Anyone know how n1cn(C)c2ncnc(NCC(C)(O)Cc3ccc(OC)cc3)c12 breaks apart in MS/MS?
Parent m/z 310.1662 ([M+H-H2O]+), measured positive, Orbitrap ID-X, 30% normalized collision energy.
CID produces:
121.0646:100 "C8H9O+"
162.0772:28 "C7H8N5+"
161.0959:27 "C11H13O+"
310.1664:25 "C17H20N5O+"
202.1086:6 "C10H12N5+"
150.0772:2 "C6H8N5+"
